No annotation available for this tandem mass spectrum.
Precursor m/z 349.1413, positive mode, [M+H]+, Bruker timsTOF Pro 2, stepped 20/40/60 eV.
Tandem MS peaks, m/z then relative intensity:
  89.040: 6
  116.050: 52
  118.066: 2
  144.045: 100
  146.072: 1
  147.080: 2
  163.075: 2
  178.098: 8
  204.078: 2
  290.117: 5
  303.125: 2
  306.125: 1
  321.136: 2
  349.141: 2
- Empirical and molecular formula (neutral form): C18H16N6O2
- Compound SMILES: COc1ccc(NC(=O)c2ccc3cc[nH]c3c2)cc1-n1nnnc1C
- Identify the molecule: N-[4-methoxy-3-(5-methyl-1H-1,2,3,4-tetrazol-1-yl)phenyl]-1H-indole-6-carboxamide
